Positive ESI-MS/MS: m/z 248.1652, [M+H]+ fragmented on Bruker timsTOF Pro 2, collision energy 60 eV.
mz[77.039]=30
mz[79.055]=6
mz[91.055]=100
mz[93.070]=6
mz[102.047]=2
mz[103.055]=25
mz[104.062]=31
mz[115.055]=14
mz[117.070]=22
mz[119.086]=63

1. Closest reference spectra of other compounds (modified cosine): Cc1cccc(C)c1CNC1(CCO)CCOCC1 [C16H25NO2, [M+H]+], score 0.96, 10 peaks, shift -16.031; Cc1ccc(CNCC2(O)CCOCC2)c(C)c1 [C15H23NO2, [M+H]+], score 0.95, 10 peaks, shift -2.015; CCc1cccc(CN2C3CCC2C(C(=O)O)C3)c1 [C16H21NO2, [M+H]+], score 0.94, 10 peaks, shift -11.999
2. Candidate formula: C15H21NO2
3. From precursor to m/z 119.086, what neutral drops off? C6H11NO2
4. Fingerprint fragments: 91.055 = benzyl/tropylium; 77.039 = phenyl
5. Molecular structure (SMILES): Cc1ccc(CN2CCC(C(=O)O)CC2)cc1C
